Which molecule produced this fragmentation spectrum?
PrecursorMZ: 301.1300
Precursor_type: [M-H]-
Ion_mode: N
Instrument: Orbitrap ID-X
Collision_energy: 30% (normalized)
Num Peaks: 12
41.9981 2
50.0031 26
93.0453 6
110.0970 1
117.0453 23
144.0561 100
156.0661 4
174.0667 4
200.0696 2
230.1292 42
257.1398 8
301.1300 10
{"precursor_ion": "C15H17N4O3-", "fragments": "257.1398 C14H17N4O-, 174.0667 C9H8N3O-, 156.0661 C7H10NO3-, 144.0561 C8H6N3-, 50.0031 C3N-", "formula": "C15H18N4O3", "rdbe": "9", "smiles": "CCC(C)C(NC(=O)c1cnn(-c2cccnc2)c1)C(=O)O"}
